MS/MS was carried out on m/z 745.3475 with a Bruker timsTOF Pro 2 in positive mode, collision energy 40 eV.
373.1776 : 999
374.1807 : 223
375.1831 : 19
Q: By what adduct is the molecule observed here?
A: [2M+H]+
Q: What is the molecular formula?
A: C21H20N6O
Q: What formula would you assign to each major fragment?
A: 373.1776 C21H21N6O+
